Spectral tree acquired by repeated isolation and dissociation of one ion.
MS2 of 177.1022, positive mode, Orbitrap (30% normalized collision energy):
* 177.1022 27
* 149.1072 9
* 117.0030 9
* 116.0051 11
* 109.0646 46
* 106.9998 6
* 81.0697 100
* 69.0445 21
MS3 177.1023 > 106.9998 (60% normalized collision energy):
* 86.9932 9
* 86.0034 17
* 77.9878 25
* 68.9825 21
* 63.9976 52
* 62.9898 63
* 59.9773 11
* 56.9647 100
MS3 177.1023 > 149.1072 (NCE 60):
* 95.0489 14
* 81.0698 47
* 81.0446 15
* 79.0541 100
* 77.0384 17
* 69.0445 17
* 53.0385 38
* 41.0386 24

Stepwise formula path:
C10H13N2O+ -(CO)-> C9H13N2+
Q: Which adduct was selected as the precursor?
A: [M+H-H2O]+
Q: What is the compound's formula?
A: C10H14N2O2
Q: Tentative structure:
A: O=C(O)C1CCCCC1n1cccn1
